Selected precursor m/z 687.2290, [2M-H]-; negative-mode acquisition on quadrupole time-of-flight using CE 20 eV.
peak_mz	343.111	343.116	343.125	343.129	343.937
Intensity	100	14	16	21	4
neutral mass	344.1195
formula	C18H20N2O3S
